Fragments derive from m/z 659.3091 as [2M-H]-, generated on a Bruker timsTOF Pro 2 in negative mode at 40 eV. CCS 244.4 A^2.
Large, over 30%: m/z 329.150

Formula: C18H22N2O4
Precursor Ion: C36H43N4O8-
